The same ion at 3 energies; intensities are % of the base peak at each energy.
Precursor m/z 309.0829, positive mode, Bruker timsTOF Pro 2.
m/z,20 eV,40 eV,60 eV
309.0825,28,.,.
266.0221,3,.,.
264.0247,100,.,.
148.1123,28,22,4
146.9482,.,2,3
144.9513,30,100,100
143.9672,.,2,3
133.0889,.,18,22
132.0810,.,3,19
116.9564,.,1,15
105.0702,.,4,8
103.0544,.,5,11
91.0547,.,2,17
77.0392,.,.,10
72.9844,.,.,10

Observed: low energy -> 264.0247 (C13H11ClNOS+) base peak; high energy -> 144.9513 (C5H2ClOS+) base peak.
Q: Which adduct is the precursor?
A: [M+H]+
Q: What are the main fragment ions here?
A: 264.0247 C13H11ClNOS+; 148.1123 C10H14N+; 144.9513 C5H2ClOS+; 133.0889 C9H11N+; 132.0810 C9H10N+; 116.9564 C4H2ClS+; 103.0544 C8H7+; 91.0547 C7H7+
Q: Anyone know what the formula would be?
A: C15H17ClN2OS
Q: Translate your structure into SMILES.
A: CN(C)CC(NC(=O)c1sccc1Cl)c1ccccc1
